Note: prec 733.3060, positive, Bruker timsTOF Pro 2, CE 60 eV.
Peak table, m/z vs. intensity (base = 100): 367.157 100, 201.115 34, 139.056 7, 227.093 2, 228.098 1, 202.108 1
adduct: [2M+H]+
neutral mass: 366.1492
formula: C20H19FN4O2
name: N-[3-(3-cyclopropyl-1H-1,2,4-triazol-5-yl)phenyl]-2-(5-fluoro-2-methoxyphenyl)acetamide
smiles: C1(c2n[nH]c(-c3cccc(NC(=O)Cc4cc(F)ccc4OC)c3)n2)CC1
